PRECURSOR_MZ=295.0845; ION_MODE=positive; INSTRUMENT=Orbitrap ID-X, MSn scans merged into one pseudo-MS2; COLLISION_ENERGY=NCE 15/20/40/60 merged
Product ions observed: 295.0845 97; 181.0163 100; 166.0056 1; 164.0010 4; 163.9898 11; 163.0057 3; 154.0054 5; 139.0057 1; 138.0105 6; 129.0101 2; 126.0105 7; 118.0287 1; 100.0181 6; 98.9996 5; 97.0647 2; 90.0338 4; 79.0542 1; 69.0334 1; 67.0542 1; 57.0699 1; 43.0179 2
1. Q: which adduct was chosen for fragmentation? [M+H]+
2. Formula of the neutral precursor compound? C14H15ClN2O3
3. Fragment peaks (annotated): 181.0163 C8H6ClN2O+; 163.9898 C8H3ClNO+; 163.0057 C8H4ClN2+
4. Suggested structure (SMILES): O=c1c2ccc(Cl)cc2ncn1CC1(O)CCCOC1
5. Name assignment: 7-chloro-3-[(3-hydroxyoxan-3-yl)methyl]-3,4-dihydroquinazolin-4-one
